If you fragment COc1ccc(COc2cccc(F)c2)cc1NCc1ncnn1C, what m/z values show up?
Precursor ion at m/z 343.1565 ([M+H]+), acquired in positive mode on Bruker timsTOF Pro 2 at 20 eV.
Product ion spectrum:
strong (>30%): 231.1250
medium (5-30%): 200.1065 [C13H14NO+] 260.1089 [C15H15FNO2+]
weak (<5%): 84.0557 [C3H6N3+]
CCS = 173.7
